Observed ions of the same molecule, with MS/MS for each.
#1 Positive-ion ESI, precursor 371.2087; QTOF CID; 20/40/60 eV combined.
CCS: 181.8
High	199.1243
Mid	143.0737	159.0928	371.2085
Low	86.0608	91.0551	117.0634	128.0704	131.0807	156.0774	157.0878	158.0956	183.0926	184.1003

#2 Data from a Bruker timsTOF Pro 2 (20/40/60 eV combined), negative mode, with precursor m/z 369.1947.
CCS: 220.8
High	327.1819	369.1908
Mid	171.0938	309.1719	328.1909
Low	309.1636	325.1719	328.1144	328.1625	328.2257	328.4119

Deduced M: 370.2014 from 371.2087 as [M+H]+; 370.2020 from 369.1947 as [M-H]-.
1. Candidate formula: C20H26N4O3
2. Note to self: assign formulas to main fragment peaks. from the [M+H]+ precursor, 199.1243 C13H15N2+, 184.1003 C12H12N2+, 159.0928 C10H11N2+, 158.0956 C11H12N+, 143.0737 C10H9N+
3. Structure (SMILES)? CC(=O)N1CC(O)CC1C(=O)NC(C)c1ccc(-n2nc(C)cc2C)cc1
